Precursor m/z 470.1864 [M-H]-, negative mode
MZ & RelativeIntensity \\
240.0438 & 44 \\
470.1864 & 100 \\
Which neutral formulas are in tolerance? C26H26ClN7 (-0.3 ppm), C23H29N5O4S (-0.7 ppm), C25H30ClN3O4 (+2.5 ppm), C12H31F2N7O8S (+2.9 ppm), C14H30ClN9O7 (-4.2 ppm); 108 CHNOPSFCl formulas within 5 ppm
Anyone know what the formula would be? C23H29N5O4S
What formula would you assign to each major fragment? 240.0438 C9H10N3O3S-
Propose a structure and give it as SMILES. CCc1ccccc1NC(=O)C1CCCCN1S(=O)(=O)c1ccc2c(c1)nnn2CCOC
Any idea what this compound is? N-(2-ethylphenyl)-1-{[1-(2-methoxyethyl)-1H-1,2,3-benzotriazol-5-yl]sulfonyl}piperidine-2-carboxamide
Instrument: Orbitrap ID-X
Energy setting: NCE 20%
